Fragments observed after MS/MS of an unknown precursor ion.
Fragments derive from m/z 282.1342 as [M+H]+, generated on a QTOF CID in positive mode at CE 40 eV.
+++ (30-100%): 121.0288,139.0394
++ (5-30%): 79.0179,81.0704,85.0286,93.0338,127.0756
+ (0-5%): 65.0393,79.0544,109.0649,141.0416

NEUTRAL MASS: 281.1263
PRECURSOR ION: C14H20NO5+
FRAGMENTS: 139.0394 C7H7O3+, 127.0756 C7H11O2+, 121.0288 C7H5O2+, 85.0286 C4H5O2+, 79.0179 C5H3O+
FORMULA: C14H19NO5
GROUPS: carboxylic acid; amide; furan
SMILES: Cc1oc(CNC(=O)CCC2CCCO2)cc1C(=O)O
